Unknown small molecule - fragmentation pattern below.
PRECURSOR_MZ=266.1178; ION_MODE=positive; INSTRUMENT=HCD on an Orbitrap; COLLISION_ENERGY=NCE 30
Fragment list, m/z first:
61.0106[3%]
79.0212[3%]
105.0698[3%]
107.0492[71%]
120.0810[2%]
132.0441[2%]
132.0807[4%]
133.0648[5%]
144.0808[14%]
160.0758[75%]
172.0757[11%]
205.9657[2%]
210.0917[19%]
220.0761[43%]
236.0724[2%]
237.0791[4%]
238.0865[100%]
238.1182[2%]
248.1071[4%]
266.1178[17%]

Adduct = [M+H]+
Neutral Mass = 265.1103
Fragments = 238.0865 C15H12NO2+; 220.0761 C15H10NO+; 210.0917 C14H12NO+; 160.0758 C10H10NO+; 107.0492 C7H7O+
Formula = C17H15NO2
Rdbe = 11
Smiles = CCOc1ccccc1C=C1C(=O)Nc2ccccc21
